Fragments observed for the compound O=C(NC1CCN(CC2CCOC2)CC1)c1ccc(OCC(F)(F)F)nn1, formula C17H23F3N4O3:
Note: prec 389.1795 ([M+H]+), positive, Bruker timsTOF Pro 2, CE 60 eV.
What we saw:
98.0969|1.000[C6H12N+] 139.0871|0.282[C7H11N2O+] 177.0270|0.254[C6H4F3N2O+] 205.0224|0.241[C7H4F3N2O2+] 70.0661|0.196[C4H8N+] 204.0387|0.116[C7H5F3N3O+] 96.0812|0.095[C6H10N+] 274.0811|0.094[C11H11F3N3O2+]
Ion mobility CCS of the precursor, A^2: 195.1
